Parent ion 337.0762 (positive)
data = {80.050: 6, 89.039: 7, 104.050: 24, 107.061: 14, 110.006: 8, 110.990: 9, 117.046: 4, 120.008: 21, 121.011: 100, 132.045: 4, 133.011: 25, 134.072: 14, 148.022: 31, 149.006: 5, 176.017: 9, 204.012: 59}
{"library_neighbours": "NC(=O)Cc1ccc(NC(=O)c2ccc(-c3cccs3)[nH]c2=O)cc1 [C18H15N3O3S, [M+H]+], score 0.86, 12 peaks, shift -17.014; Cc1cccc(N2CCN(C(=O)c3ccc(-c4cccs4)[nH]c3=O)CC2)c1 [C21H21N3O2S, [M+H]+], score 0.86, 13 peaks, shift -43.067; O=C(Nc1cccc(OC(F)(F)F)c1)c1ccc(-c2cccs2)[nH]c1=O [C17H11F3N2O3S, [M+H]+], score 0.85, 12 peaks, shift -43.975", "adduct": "[M+H]+", "neutral_mass": "336.0681", "formula": "C17H12N4O2S", "groups": "amide; benzene ring; pyridine; thiophene; pyrazole", "smiles": "c1ccsc1-c1ccc(C(=O)Nc2ccc3[nH]ncc3c2)c(=O)[nH]1", "instrument": "Bruker timsTOF Pro 2", "collision_energy": "60 eV", "ccs": "189.2"}
